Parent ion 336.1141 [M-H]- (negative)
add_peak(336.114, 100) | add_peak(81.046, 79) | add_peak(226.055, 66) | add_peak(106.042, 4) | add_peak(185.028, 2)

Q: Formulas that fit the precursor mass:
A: C14H17ClFN7 (-1.3 ppm), C14H19N5O3S (+1.5 ppm), C10H18F2N7O2P (-4.1 ppm), C14H19F4N3S (-6.5 ppm); 62 CHNOPSFCl formulas within 10 ppm
Q: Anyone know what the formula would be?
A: C14H19N5O3S
Q: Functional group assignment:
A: sulfonamide, benzene ring
Q: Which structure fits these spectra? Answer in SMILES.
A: CCOc1ccc(S(=O)(=O)NC(C)c2nnnn2C2CC2)cc1
Q: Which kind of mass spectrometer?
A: Bruker timsTOF Pro 2
Q: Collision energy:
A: 20/40/60 eV combined
Q: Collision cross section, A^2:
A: 179.5
